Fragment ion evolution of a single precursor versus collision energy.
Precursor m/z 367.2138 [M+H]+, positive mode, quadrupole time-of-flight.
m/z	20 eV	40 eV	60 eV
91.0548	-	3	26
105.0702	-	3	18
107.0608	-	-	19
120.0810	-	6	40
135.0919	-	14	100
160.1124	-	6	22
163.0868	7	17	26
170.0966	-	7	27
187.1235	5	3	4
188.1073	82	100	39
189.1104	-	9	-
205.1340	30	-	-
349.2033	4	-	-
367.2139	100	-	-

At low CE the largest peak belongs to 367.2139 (C21H27N4O2+); by high CE, 135.0919 (C8H11N2+) is largest.
Top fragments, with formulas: 205.1340 C12H17N2O+; 188.1073 C12H14NO+; 170.0966 C12H12N+; 163.0868 C9H11N2O+; 160.1124 C11H14N+; 135.0919 C8H11N2+; 120.0810 C8H10N+; 107.0608 C6H7N2+. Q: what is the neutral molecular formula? C21H26N4O2. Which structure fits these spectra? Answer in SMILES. O=C(Cc1n[nH]c2c1CCCC2)NC(CN1CCCC1=O)c1ccccc1. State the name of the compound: N-[2-(2-oxopyrrolidin-1-yl)-1-phenylethyl]-2-(4,5,6,7-tetrahydro-1H-indazol-3-yl)acetamide.
